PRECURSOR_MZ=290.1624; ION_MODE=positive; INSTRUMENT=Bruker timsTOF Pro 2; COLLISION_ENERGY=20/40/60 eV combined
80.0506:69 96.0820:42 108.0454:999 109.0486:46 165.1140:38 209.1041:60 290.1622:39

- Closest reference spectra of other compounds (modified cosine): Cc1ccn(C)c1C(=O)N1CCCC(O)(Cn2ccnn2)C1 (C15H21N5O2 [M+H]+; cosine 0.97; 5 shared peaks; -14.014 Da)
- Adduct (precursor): [M+H]+
- Formulas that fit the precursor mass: C14H19N5O2 (+4.3 ppm), C11H23ClF3N3 (+6.4 ppm), C11H23N5O2S (-7.3 ppm), C11H20F5N3 (-9.0 ppm); 15 CHNOPSFCl formulas within 10 ppm
- Chemical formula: C14H19N5O2
- Output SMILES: Cn1cccc1C(=O)N1CCCC(O)(Cn2ccnn2)C1
